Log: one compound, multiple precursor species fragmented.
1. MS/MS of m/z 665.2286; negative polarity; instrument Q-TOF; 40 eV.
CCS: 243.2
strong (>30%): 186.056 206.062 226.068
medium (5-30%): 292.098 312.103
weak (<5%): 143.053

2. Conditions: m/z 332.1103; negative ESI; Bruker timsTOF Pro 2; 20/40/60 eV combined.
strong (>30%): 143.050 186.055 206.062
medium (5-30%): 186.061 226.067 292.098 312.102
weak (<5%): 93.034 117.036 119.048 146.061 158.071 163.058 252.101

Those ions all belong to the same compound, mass 333.1179 from 665.2286 as [2M-H]-; 333.1176 from 332.1103 as [M-H]-.
Assigned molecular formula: C18H17F2NO3
MS2 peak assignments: from the [M-H]- precursor, 312.102 C18H15FNO3-, 292.098 C18H14NO3-, 206.062 C11H9FNO2-, 186.055 C11H8NO2-, 143.050 C10H7O-
Deduced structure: O=C(NCc1ccc(O)cc1)C1Cc2ccccc2OC1C(F)F
